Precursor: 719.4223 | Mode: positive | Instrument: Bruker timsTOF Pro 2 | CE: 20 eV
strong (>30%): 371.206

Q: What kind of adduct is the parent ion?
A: [2M+Na]+
Q: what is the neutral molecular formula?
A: C18H28N4O3
